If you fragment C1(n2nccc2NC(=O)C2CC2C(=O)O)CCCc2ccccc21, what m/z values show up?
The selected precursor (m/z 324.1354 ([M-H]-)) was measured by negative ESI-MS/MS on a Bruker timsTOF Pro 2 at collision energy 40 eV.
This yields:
#ProductMz,INTENSITY,annotation
81.034,0.03,C5H5O-
82.041,0.15,C3H4N3-
108.020,0.35,C4H2N3O-
148.051,0.05,C7H6N3O-
150.067,1.00,C7H8N3O-
194.059,0.02,
Collision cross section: 187.0
